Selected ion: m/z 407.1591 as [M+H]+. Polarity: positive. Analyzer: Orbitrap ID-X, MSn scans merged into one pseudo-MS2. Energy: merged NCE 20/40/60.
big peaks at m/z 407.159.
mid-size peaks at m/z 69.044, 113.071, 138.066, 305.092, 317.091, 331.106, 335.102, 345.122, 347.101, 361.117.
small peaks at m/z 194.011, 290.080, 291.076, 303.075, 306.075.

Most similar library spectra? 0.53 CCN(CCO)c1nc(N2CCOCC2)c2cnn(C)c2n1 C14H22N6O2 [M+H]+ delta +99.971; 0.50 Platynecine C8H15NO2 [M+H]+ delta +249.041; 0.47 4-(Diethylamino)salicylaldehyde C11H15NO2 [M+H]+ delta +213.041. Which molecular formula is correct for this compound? C18H23ClN6O3. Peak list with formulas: 361.117 C16H18ClN6O2+; 347.101 C15H16ClN6O2+; 345.122 C16H18ClN6O+; 335.102 C14H16ClN6O2+; 331.106 C15H16ClN6O+; 317.091 C14H14ClN6O+; 305.092 C13H14ClN6O+; 291.076 C12H12ClN6O+. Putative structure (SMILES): COc1ccc(Cl)cc1Nc1nc(N2CCOCC2)nc(N2CCOCC2)n1.
